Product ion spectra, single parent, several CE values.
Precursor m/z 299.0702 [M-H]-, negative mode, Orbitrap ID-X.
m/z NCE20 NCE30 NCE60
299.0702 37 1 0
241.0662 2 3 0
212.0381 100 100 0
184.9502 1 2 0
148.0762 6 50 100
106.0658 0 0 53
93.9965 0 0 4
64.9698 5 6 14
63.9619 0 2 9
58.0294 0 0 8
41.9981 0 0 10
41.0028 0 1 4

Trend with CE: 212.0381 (C9H10NO3S-) dominant early, 148.0762 (C9H10NO-) dominant late.
- MS2 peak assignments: 212.0381 C9H10NO3S-; 148.0762 C9H10NO-; 106.0658 C7H8N-; 64.9698 HO2S-; 41.9981 CNO-
- Formula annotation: C12H16N2O5S
- Structure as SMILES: CC(=O)Nc1ccc(C)c(S(=O)(=O)N(C)CC(=O)O)c1
